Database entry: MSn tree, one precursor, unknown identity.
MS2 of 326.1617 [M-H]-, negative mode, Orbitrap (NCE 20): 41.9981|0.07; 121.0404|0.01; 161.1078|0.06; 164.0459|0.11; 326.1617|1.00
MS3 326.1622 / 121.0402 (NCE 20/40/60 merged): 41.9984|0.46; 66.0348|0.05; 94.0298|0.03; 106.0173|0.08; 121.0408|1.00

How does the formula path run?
C17H20N5O2-, minus C11H15N3O gives C6H5N2O-
Formula	C17H21N5O2
Smiles	C(Cc1cnc(=O)[nH]c1)NC(=O)C1C2CCC1(c1ccnn1C)C2
